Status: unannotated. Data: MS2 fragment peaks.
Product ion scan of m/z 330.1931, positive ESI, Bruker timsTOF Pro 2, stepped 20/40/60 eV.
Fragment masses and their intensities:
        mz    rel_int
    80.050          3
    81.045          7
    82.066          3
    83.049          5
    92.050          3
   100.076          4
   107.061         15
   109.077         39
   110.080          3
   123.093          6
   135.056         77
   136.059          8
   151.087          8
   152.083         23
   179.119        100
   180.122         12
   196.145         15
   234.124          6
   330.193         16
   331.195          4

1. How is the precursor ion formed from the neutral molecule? [M+H]+
2. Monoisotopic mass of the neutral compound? 329.1852
3. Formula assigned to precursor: C17H24N5O2+
4. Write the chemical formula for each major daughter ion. 179.119 C10H15N2O+, 135.056 C7H7N2O+, 109.077 C6H9N2+
5. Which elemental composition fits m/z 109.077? C6H9N2+
6. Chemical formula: C17H23N5O2
7. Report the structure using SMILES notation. CCn1cc(C2OCCCC2NC(=O)Nc2cnccc2C)cn1
